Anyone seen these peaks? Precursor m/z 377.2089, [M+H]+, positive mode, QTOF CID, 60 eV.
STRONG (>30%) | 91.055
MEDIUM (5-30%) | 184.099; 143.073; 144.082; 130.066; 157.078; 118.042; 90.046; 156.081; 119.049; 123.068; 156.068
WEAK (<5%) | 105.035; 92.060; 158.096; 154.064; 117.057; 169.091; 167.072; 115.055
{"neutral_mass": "376.2012", "candidate_formulas": "C21H24N6O (+1.2 ppm), C23H33ClS (+6.6 ppm), C22H29FO4 (-8.9 ppm); 61 CHNOPSFCl formulas within 10 ppm", "formula": "C21H24N6O", "diagnostic_ions": "105.035 = benzoyl, 91.055 = benzyl/tropylium", "smiles": "CC1CC(n2nnc3c2CN(C(=O)c2ccc(Cn4cccn4)cc2)CC3)C1"}
